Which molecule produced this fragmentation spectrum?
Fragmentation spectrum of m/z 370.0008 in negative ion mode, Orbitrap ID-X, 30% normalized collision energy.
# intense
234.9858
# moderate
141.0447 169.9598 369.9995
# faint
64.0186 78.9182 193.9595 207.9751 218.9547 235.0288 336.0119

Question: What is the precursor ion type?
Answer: [M-H]-
Question: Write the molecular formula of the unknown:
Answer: C17H14BrN3S
Question: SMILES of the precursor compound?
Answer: Cc1c(C(=S)Nc2ccccc2)cnn1-c1ccc(Br)cc1
Question: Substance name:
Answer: 1-(4-bromophenyl)-5-methyl-N-phenyl-1H-pyrazole-4-carbothioamide
